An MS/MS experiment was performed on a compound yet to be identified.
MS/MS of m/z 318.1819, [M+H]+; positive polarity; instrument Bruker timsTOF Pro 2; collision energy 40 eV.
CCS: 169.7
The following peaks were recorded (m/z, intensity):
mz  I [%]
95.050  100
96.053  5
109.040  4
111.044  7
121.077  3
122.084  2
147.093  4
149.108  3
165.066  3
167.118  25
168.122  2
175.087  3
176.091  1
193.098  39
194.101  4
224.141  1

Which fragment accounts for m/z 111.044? C6H7O2+. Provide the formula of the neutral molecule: C17H23N3O3. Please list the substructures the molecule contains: amide; furan; imidazole. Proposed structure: Cc1ccc(CN(C)C(=O)C2CCCOC2c2nccn2C)o1.
